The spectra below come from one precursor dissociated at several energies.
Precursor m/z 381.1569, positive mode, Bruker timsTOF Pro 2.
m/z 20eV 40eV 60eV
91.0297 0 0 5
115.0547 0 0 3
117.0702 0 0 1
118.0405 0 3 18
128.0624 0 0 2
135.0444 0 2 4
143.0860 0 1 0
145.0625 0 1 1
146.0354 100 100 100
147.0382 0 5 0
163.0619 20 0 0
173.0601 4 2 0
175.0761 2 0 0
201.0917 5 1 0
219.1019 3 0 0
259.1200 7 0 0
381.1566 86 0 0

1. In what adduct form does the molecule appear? [M+H]+
2. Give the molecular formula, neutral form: C20H20N4O4
3. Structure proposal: c1nn2cccnc2c1C(=O)NCC1(c2ccc3c(c2)OCO3)CCOCC1
